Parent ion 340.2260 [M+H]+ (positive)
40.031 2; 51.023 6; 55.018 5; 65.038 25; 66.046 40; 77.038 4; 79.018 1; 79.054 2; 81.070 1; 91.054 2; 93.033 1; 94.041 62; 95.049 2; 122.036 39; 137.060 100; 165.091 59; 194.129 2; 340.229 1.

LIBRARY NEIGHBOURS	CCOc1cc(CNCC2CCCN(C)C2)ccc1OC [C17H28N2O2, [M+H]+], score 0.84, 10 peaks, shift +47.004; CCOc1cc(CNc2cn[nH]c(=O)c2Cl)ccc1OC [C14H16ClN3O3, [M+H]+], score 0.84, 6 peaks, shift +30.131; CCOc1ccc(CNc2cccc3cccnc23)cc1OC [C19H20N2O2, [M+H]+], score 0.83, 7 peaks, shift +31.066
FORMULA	C22H29NO2
DIAGNOSTIC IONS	77.038 = phenyl
SMILES	c1cccc(C2(CNCc3ccc(OCC)c(OC)c3)CCCC2)c1
INSTRUMENT	Orbitrap ID-X, MSn scans merged into one pseudo-MS2
COLLISION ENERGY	stepped or merged NCE 15/20/40/60
